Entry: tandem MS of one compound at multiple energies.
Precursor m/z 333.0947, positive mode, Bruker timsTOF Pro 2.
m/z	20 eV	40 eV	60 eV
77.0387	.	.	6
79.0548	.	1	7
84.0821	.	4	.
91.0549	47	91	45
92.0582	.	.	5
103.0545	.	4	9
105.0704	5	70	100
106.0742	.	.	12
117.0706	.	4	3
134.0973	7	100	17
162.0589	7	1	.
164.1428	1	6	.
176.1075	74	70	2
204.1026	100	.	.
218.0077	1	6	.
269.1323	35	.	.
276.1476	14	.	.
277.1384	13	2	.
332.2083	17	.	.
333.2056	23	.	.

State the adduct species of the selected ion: [M+H]+
Which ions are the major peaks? 91.0549 C7H7+
Elemental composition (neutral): C13H20N2O4S2
Proposed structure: N1(S(C)(=O)=O)CCC(NS(=O)(=O)Cc2ccccc2)CC1
